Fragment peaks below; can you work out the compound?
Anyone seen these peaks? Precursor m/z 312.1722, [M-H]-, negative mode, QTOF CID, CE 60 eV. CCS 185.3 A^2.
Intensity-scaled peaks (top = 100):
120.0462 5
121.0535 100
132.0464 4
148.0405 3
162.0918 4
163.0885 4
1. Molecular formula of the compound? C18H23N3O2
2. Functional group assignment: amide, benzene ring, pyrazole
3. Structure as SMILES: Cc1ccc2c(c1)OC(C)CN2C(=O)c1cc(C(C)(C)C)n[nH]1
4. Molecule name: 4-(3-tert-butyl-1H-pyrazole-5-carbonyl)-2,7-dimethyl-3,4-dihydro-2H-1,4-benzoxazine
